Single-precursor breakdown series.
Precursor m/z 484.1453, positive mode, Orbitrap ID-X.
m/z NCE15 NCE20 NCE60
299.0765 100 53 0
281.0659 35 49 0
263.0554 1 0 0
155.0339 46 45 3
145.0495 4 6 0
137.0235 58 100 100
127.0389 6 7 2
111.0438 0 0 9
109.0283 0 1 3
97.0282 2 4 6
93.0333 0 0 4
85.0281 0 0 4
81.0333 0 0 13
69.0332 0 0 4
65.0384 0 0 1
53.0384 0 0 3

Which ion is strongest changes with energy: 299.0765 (C13H15O8+) at the low end, 137.0235 (C7H5O3+) at the high end.
{"adduct": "[M+NH4]+", "fragments": "299.0765 C13H15O8+; 281.0659 C13H13O7+; 155.0339 C7H7O4+; 137.0235 C7H5O3+; 81.0333 C5H5O+", "formula": "C21H22O12", "smiles": "COc1cc(C(=O)O)ccc1OC1OC(COC(=O)c2ccc(O)c(O)c2)C(O)C(O)C1O"}
